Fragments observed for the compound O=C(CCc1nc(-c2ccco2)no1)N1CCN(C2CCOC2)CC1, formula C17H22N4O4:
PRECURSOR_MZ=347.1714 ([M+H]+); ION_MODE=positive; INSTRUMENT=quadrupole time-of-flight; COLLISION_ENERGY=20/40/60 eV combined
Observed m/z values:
84.0687(4) "C4H8N2+"
87.0920(2) "C4H11N2+"
98.0606(4) "C5H8NO+"
120.0449(6) "C7H6NO+"
124.0762(3) "C7H10NO+"
126.0554(9)
129.1028(4) "C6H13N2O+"
154.1106(3) "C8H14N2O+"
155.1183(6) "C8H15N2O+"
157.1342(10) "C8H17N2O+"
163.0504(4) "C8H7N2O2+"
168.0999(10)
183.1130(4) "C9H15N2O2+"
211.1450(19) "C11H19N2O2+"
239.1399(100)
347.1718(81) "C17H23N4O4+"
